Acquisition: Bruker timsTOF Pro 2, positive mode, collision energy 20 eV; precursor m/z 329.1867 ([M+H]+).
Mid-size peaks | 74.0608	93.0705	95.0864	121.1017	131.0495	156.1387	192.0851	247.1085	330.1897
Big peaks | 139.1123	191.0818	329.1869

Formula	C19H24N2O3
Smiles	C12(CCCC1)CC(NC(=O)NCc1coc3ccccc13)CCO2
